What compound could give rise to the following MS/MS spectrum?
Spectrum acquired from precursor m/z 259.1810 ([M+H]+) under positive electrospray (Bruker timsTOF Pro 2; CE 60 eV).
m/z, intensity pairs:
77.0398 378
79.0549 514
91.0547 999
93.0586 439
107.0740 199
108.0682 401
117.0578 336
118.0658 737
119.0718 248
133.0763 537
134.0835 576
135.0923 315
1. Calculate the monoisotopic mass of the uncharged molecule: 258.1732
2. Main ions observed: 134.0835 C8H10N2+; 133.0763 C8H9N2+; 118.0658 C8H8N+; 91.0547 C7H7+; 79.0549 C6H7+
3. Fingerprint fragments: 91.0547 = benzyl/tropylium, 77.0398 = phenyl
4. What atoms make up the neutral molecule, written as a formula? C16H22N2O
5. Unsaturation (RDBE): 7
6. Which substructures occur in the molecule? amide; aniline nitrogen; benzene ring
7. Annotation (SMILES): O=C(CCC1CCCC1)Nc1ccc2c(c1)CCN2
